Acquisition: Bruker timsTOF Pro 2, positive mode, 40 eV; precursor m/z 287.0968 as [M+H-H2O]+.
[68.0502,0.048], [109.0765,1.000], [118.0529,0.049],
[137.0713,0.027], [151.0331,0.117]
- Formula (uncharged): C11H17FN4O3S
- functional_groups: amide; sulfonamide; pyrrolidine; pyrazole
- Suggested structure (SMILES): Cc1nn(C)c(C)c1S(=O)(=O)N1CC(F)CC1C(N)=O
